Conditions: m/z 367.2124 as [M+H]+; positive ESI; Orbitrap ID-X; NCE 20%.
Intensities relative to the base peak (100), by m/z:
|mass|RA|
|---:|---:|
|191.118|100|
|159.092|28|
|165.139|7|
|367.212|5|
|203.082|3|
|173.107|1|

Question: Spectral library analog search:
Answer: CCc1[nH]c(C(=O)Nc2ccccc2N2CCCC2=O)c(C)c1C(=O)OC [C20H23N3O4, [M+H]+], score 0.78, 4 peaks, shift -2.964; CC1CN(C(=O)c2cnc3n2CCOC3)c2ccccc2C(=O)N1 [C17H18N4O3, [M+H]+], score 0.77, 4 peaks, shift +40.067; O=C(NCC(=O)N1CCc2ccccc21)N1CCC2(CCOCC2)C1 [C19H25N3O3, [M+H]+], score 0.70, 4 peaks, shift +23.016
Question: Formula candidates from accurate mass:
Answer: C18H30ClF3N2 (+0.4 ppm), C21H26N4O2 (-1.2 ppm), C18H35FO2S2 (-3.1 ppm), C18H27FN4O3 (-4.4 ppm); 21 CHNOPSFCl formulas within 5 ppm
Question: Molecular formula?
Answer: C21H26N4O2
Question: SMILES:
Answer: Cn1cc(C(=O)NCCC2C(=O)Nc3ccccc32)c(C2CCCCC2)n1
